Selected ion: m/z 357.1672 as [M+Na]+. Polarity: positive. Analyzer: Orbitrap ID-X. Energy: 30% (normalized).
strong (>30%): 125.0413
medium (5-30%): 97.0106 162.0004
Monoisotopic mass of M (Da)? 334.1780
Give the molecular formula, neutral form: C19H26O5
Precursor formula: C19H26NaO5+
